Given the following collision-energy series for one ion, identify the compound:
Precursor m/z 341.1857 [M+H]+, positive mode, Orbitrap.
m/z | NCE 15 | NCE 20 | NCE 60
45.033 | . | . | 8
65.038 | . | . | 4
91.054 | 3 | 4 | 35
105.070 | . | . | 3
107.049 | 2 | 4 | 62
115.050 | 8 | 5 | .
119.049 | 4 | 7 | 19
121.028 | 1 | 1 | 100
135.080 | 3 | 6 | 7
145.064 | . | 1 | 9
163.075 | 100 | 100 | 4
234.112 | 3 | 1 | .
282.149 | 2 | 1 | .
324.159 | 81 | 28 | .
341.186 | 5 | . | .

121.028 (C7H5O2+) becomes the base peak at high energy, while 163.075 (C10H11O2+) holds that role at low energy.
Fragments: 324.159 C20H22NO3+, 163.075 C10H11O2+, 121.028 C7H5O2+, 119.049 C8H7O+, 107.049 C7H7O+, 91.054 C7H7+
Formula: C20H24N2O3
Smiles: CCCOc1ccccc1C(=O)N(CCC(N)=O)Cc1ccccc1
